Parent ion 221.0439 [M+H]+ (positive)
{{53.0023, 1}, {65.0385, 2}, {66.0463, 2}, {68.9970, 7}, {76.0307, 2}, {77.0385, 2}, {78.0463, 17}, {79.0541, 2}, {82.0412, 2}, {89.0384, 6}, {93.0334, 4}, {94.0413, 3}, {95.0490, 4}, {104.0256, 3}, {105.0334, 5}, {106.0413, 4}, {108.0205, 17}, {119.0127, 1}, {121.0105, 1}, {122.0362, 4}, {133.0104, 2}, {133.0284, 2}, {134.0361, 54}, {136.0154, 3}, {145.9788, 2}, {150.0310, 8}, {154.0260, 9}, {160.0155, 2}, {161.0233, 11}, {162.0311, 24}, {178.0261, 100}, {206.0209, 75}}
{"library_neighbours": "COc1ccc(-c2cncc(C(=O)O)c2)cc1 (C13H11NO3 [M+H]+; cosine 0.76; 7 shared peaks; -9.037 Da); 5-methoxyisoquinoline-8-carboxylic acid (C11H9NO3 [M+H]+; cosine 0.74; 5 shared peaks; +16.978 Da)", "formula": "C11H8O5", "precursor_ion": "C11H9O5+", "neutral_losses": "CH3 (a methyl radical) to 206.0209", "name": "5-METHOXY-4-OXO-4H-CHROMENE-2-CARBOXYLIC ACID", "smiles": "COc1cccc2oc(C(=O)O)cc(=O)c12", "instrument": "Orbitrap ID-X", "collision_energy": "NCE 60%"}
